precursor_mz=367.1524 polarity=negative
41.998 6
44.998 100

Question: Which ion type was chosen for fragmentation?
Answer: [M+HCOO]-
Question: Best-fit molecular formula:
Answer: C17H18N6O
Question: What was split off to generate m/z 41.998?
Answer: C17H19N5O2
Question: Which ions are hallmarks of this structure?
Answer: 41.998 = cyanate
Question: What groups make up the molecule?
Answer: amide; pyridine; piperidine
Question: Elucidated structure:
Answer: NC(=O)c1cnccc1N1CCC(c2nnc3ccccn23)CC1
Question: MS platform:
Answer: Orbitrap ID-X
Question: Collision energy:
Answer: 60% (normalized)
